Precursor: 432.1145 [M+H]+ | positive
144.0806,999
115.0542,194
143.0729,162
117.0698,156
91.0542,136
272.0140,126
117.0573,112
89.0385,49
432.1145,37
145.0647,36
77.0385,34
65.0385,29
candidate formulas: C14H27ClF4NO3PS (-0.4 ppm), C21H22ClN3O3S (+0.4 ppm), C28H18NO2P (-0.7 ppm), C9H22ClF4N9S2 (+1.9 ppm), C12H26F4N3O3PS2 (-4.0 ppm); 125 CHNOPSFCl formulas within 5 ppm
formula: C21H22ClN3O3S
fragments: 272.0140 C11H11ClNO3S+; 144.0806 C10H10N+; 143.0729 C10H9N+; 117.0573 C8H7N+; 115.0542 C9H7+; 77.0385 C6H5+
class: Sulfanilides
smiles: O=C(NCCc1c[nH]c2ccccc12)c1ccc(Cl)c(N2CCCCS2(=O)=O)c1
instrument: Orbitrap ID-X, MSn scans merged into one pseudo-MS2
collision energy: NCE 20/30/40/60 merged
